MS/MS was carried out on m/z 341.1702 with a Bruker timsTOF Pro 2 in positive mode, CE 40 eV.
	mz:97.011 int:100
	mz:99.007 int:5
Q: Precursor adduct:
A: [M+H]+
Q: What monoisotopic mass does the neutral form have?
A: 340.1621
Q: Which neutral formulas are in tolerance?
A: C17H22F6 (+1.0 ppm), C17H25FN2O2S (+2.5 ppm), C9H22ClFN10O (-6.3 ppm), C16H24F4O3 (-9.5 ppm); 46 CHNOPSFCl formulas within 10 ppm
Q: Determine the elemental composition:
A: C17H25FN2O2S
Q: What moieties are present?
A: amide; tertiary amine; pyrrolidine; thiophene
Q: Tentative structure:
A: CC(OCC1CC1)C(=O)NCC1CC(F)CN1Cc1cccs1
Q: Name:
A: 2-(cyclopropylmethoxy)-N-{[(2S,4S)-4-fluoro-1-[(thiophen-2-yl)methyl]pyrrolidin-2-yl]methyl}propanamide
